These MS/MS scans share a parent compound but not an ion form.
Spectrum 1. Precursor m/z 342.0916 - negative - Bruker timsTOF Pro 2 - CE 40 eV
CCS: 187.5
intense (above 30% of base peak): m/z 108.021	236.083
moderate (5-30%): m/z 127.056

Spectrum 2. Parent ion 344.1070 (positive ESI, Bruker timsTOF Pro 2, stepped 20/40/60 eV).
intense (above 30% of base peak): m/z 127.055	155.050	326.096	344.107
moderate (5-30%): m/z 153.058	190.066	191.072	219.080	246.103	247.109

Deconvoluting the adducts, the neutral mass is 343.0989 from 342.0916 as [M-H]-, 343.0997 from 344.1070 as [M+H]+.
formula	C17H17N3O3S
fragments	from the [M+H]+ precursor, 326.096 C17H16N3O2S+; 246.103 C16H12N3+; 155.050 C11H7O+; 127.055 C10H7+
smiles	N(C(=O)c1ccc2ccccc2c1)c1ccn(CCS(C)(=O)=O)n1
